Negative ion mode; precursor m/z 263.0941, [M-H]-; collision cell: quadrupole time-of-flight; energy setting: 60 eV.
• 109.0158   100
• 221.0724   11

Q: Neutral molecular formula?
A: C15H12N4O
Q: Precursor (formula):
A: C15H11N4O-
Q: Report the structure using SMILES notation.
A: O=C(Nc1nnc[nH]1)c1ccc(-c2ccccc2)cc1
